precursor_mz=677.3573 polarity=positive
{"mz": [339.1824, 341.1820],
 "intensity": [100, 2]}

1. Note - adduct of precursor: [2M+H]+
2. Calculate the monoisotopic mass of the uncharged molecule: 338.1743
3. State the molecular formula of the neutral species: C19H22N4O2
4. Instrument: Bruker timsTOF Pro 2
5. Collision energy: 20 eV
6. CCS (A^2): 248.5
